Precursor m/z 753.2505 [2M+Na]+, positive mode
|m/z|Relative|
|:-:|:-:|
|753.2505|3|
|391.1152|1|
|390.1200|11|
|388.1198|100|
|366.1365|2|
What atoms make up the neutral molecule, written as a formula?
C18H23NO5S
Instrument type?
Bruker timsTOF Pro 2
Which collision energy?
20 eV
Collision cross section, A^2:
265.6
